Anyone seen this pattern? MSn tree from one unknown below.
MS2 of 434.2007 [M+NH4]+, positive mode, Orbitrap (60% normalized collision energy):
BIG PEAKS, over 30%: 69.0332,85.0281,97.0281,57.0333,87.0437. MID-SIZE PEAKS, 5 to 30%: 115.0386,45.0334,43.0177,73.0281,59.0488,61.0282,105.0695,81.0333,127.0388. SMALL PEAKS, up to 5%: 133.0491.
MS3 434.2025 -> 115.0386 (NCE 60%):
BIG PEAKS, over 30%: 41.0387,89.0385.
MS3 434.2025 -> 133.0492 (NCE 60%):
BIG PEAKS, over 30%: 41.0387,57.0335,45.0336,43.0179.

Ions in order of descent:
C19H32NO10+ -(C14H25NO7)-> C5H7O3+
C19H32NO10+ -(C14H23NO6)-> C5H9O4+
formula: C19H28O10
class: Organooxygen compounds / Carbohydrates and carbohydrate conjugates
smiles: OCC1(O)COC(OCC2OC(OCCc3ccccc3)C(O)C(O)C2O)C1O
name: Icariside D1
reported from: Atractylodes lancea, Atractylodes japonica, Helichrysum arenarium
